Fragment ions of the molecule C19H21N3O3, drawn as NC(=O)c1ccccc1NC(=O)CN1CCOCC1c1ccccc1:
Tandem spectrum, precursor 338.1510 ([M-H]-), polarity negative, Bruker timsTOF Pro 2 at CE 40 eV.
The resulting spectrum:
> 117.046=1.00 [C7H5N2-]
> 135.057=0.29 [C7H7N2O-]
> 158.049=0.03 [C9H6N2O-]
> 159.056=0.09 [C9H7N2O-]
> 186.067=0.07 [C10H8N3O-]
> 260.082=0.03 [C16H10N3O-]
> 290.130=0.03 [C18H16N3O-]
> 320.139=0.05 [C19H18N3O2-]
Ion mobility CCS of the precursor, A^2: 182.8
